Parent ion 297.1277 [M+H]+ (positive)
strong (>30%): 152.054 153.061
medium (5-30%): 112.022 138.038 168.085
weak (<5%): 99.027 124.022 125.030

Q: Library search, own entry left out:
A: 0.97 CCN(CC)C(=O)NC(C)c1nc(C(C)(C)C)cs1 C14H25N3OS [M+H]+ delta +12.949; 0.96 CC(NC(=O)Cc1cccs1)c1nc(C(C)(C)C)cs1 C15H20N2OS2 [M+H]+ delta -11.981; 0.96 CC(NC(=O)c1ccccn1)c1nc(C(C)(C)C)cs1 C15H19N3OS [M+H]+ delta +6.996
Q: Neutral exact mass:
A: 296.1195
Q: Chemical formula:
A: C14H20N2O3S
Q: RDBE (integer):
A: 6
Q: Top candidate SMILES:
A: CC(NC(=O)C1CC1C(=O)O)c1nc(C(C)(C)C)cs1
Q: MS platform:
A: Bruker timsTOF Pro 2
Q: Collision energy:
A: 60 eV
Q: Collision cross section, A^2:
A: 164.8
